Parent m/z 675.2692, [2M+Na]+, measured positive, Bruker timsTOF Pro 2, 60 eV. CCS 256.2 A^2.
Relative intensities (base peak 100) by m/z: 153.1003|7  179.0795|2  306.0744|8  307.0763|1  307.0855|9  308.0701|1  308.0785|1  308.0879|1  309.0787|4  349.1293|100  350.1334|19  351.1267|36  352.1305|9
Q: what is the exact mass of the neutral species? 326.1397. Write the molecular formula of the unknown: C16H23ClN2O3. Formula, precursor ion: C32H46Cl2N4NaO6+. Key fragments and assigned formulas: 153.1003 C6H14N2NaO+. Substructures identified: amide; benzene ring; aryl chloride. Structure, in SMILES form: CC(C)Oc1ccc(Cl)cc1C(=O)NCCNC(=O)C(C)C.
